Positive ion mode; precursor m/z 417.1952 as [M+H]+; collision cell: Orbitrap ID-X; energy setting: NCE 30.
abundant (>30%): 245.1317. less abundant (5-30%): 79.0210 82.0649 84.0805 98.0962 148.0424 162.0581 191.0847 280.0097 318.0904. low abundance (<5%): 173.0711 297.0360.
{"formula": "C21H28N4O3S", "smiles": "O=S(=O)(N1CCCCCC1)N1CCC(COc2ccc(-c3ccccc3)nn2)C1"}
